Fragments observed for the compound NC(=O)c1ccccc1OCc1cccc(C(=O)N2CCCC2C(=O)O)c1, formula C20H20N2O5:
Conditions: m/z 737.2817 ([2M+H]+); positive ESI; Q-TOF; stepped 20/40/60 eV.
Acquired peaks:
91.0543 ... 24 C7H7+,
119.0496 ... 609 C8H7O+,
186.0914 ... 24 C12H12NO+,
232.0972 ... 477 C13H14NO3+,
249.1252 ... 39,
254.0817 ... 84 C15H12NO3+,
255.0651 ... 65,
324.1237 ... 116 C19H18NO4+,
352.1166 ... 28 C20H18NO5+,
369.1443 ... 999 C20H21N2O5+
